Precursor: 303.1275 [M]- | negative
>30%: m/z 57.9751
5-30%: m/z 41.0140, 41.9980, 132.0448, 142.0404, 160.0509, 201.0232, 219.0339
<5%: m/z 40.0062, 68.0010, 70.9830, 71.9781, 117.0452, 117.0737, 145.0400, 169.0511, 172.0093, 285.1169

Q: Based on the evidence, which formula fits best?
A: C17H18FNO3
Q: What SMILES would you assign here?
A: O=C(CC1CCCC1)OCc1cc(-c2ccc(F)cc2)on1
Q: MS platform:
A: Orbitrap ID-X
Q: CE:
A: NCE 60
